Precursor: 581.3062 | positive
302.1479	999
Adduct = [2M+Na]+
Formula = C14H21N3O3
Smiles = CC(C)c1cc(C(=O)N2CCC(C(=O)O)CC2)nn1C
Instrument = Bruker timsTOF Pro 2
Collision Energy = stepped 20/40/60 eV
Ccs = 241.4
